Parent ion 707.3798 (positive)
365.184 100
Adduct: [2M+Na]+
Neutral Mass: 342.1943
Formula: C20H26N2O3
Precursor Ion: C40H52N4NaO6+
Rdbe: 9
Instrument: Bruker timsTOF Pro 2
Collision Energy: 40 eV
Ccs: 257.4
